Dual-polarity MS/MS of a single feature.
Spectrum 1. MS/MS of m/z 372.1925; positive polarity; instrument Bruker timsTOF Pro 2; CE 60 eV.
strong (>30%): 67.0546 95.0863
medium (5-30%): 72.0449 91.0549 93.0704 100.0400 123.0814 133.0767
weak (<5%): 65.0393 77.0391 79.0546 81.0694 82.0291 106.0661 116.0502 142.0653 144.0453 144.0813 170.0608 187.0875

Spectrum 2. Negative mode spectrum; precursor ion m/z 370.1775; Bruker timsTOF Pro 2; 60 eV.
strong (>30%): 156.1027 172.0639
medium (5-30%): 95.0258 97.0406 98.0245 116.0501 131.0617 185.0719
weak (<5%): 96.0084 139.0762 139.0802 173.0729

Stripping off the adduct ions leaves 371.1852 from 372.1925 as [M+H]+; 371.1848 from 370.1775 as [M-H]-.
Question: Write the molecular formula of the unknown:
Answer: C20H25N3O4
Question: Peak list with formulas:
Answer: from the [M+H]+ precursor, 133.0767 C8H9N2+; 95.0863 C7H11+; 93.0704 C7H9+; 91.0549 C7H7+; 67.0546 C5H7+
Question: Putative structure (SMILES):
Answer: Cc1ccc(-c2noc(CCC(=O)NC3CCCCCC3C(=O)O)n2)cc1
